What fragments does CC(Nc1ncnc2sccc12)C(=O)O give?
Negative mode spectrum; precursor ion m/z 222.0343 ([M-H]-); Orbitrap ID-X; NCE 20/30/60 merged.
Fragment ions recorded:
81.9753, 0.02 | 89.0142, 0.02 | 95.9911, 0.03 | 107.9911, 0.10 | 121.9942, 0.04
123.0020, 0.05 | 135.0022, 0.24 | 147.9974, 0.02 | 150.0129, 0.35 | 163.0207, 0.03
178.0441, 1.00 | 222.0337, 0.53
